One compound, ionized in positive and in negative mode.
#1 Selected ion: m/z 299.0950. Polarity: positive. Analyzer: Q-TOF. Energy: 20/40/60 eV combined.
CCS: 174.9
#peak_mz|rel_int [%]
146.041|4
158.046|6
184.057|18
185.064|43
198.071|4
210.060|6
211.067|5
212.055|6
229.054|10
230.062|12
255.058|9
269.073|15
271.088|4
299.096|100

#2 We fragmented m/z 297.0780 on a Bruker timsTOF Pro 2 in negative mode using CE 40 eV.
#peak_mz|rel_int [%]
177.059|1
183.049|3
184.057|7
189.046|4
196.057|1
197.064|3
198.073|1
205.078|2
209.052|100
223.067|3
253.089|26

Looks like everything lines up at 298.0877 from 299.0950 as [M+H]+, 298.0853 from 297.0780 as [M-H]- neutral.
Formula: C15H11FN4O2
Fragments: from the [M+H]+ precursor, 184.057 C12H7FN+, 146.041 C9H5FN+
Smiles: Cn1nncc1C=Cc1cc(C(=O)O)c2ccc(F)cc2n1
